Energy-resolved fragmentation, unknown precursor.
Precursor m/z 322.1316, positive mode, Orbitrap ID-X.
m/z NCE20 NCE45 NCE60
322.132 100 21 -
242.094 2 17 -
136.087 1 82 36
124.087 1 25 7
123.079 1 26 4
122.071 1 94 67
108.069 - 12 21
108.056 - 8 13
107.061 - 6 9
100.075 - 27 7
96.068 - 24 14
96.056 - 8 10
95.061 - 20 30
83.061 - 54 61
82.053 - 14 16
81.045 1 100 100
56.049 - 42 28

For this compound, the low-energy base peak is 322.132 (C16H21ClN3O2+) and the high-energy base peak is 81.045 (C4H5N2+).
1. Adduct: [M+H]+
2. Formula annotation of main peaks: 242.094 C12H17ClNO2+; 136.087 C7H10N3+; 124.087 C6H10N3+; 123.079 C6H9N3+; 122.071 C6H8N3+; 108.069 C6H8N2+; 108.056 C5H6N3+; 100.075 C5H10NO+
3. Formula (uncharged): C16H20ClN3O2
4. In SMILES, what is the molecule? Cc1ccc(Cl)c(OCC(O)CN2CCn3cncc3C2)c1
